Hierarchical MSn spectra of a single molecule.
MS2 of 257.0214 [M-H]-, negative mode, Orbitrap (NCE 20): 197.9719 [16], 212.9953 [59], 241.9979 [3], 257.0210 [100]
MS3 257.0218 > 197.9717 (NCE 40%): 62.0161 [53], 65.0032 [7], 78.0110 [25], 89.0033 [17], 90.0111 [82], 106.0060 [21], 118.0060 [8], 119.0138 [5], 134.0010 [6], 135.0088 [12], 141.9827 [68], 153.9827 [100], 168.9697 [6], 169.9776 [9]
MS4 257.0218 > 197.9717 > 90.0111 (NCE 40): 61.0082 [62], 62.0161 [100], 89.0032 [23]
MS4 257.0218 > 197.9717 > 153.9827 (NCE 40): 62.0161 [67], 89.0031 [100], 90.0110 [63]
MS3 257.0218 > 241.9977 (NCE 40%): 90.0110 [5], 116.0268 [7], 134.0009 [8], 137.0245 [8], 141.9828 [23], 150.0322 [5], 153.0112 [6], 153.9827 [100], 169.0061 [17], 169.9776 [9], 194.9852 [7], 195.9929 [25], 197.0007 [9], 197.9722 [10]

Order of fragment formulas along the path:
C11H10ClO5- -(C3H7O)-> C8H3ClO4- -(C2HClO3)-> C6H2O-
C11H10ClO5- -(C3H7O)-> C8H3ClO4- -(CO2)-> C7H3ClO2-
C11H10ClO5- -(CH3)-> C10H7ClO5-
1. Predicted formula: C11H11ClO5
2. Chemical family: Benzopyrans / 2-benzopyrans
3. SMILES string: COc1cc2c(c(O)c1Cl)C(=O)OC(C)C2O
4. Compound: 4-hydroxy-6-methoxy-7-chloromellein
